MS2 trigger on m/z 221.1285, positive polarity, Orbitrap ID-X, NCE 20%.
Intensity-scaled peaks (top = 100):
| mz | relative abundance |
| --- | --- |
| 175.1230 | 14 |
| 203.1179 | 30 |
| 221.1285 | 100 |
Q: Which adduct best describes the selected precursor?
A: [M+H]+
Q: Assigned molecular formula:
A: C12H16N2O2
Q: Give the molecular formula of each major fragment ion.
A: 203.1179 C12H15N2O+, 175.1230 C11H15N2+
Q: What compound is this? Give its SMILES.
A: C1(C(=O)O)CCCN(c2ccc(C)cn2)C1
Q: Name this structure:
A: 1-(5-METHYLPYRIDIN-2-YL)PIPERIDINE-3-CARBOXYLIC ACID
